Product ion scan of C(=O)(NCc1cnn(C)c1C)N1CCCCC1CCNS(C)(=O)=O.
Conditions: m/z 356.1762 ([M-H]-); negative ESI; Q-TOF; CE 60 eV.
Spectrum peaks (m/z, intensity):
93.9956, 999
205.1037, 774
205.0993, 530
